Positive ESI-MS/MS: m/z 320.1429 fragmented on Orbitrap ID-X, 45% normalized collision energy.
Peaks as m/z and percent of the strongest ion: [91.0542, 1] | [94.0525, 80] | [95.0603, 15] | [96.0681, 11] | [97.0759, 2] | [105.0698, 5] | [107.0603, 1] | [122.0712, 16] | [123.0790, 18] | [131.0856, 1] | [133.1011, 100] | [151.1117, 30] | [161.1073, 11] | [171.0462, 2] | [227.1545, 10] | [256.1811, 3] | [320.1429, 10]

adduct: [M+H]+
formula: C16H21N3O2S
smiles: Cc1cc(C)c(C)c(S(=O)(=O)N2CCc3nc[nH]c3C2)c1C
name: 5-(2,3,5,6-TETRAMETHYLBENZENESULFONYL)-1H,4H,5H,6H,7H-IMIDAZO[4,5-C]PYRIDINE
